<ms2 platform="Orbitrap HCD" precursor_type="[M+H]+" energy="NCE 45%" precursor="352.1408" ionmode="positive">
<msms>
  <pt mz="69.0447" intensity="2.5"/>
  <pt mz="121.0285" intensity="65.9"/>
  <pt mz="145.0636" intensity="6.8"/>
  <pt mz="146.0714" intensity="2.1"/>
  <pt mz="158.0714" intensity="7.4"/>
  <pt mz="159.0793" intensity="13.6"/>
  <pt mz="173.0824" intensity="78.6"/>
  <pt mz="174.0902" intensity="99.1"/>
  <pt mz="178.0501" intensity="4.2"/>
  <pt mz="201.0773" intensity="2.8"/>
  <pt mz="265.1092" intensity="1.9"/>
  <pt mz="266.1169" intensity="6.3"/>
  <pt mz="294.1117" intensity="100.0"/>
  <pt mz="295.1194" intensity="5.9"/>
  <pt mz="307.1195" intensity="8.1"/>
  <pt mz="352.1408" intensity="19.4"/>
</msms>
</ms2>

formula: C18H17N5O3
smiles: NC(=O)COc1ccc(C(=O)NCc2ccnc(-n3ccnc3)c2)cc1
